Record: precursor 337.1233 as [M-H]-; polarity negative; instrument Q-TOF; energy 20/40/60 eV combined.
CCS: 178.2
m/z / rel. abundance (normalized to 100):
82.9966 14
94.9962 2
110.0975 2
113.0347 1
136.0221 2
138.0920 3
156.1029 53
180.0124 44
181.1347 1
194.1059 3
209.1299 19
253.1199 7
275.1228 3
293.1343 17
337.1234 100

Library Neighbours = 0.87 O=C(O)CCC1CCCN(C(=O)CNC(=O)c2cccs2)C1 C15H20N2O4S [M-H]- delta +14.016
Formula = C16H22N2O4S
Fragments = 293.1343 C15H21N2O2S-, 275.1228 C15H19N2OS-, 253.1199 C12H17N2O4-, 209.1299 C11H17N2O2-, 180.0124 C8H6NO2S-, 156.1029 C8H14NO2-, 138.0920 C8H12NO-, 82.9966 C4H3S-
Neutral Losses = CO2 (carbon dioxide) to 293.1343
Smiles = CC(NC(=O)c1cccs1)C(=O)N1CCCCC1CCC(=O)O
Name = 3-(1-{2-[(thiophen-2-yl)formamido]propanoyl}piperidin-2-yl)propanoic acid
